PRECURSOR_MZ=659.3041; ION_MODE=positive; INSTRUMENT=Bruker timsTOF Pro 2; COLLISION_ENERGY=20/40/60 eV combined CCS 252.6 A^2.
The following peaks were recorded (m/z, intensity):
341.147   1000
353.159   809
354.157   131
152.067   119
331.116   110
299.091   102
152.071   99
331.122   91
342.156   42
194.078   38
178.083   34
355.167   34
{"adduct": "[2M+Na]+", "formula": "C17H22N2O4", "fragments": "341.147 C17H22N2NaO4+; 194.078 C8H13NNaO3+; 152.071 C8H10NO2+", "groups": "carboxylic acid; amide; pyridine; piperidine", "smiles": "CC(C)Oc1cccnc1C(=O)N1CCC2(CC1)CC2C(=O)O", "name": "6-[3-(propan-2-yloxy)pyridine-2-carbonyl]-6-azaspiro[2.5]octane-1-carboxylic acid"}
